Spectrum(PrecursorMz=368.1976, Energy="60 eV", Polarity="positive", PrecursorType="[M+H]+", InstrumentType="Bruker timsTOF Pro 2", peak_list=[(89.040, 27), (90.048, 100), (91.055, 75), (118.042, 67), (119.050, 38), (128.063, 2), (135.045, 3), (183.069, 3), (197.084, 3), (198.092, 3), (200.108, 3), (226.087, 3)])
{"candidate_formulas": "C21H25N3O3 (+2.0 ppm), C19H30NO4P (-2.5 ppm), C16H26ClN7O (+4.3 ppm), C18H26F5NO (-8.5 ppm); 49 CHNOPSFCl formulas within 10 ppm", "formula": "C21H25N3O3", "fragments": "119.050 C8H7O+; 91.055 C7H7+; 90.048 C7H6+", "diagnostic_ions": "91.055 = benzyl/tropylium", "rdbe": "11", "smiles": "Cc1ccc(OCc2cccc(C(=O)N3CCC(CC(N)=O)CC3)c2)cn1"}
